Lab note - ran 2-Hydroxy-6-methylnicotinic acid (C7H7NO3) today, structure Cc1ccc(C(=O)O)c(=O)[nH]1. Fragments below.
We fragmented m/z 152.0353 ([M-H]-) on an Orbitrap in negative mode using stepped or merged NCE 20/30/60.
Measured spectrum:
tall (over 30%): 108.045 [C6H6NO-],152.035 [C7H6NO3-] | medium (5 to 30%): 41.998 [CNO-],66.034 [C4H4N-] | short (up to 5%): 40.019,67.018
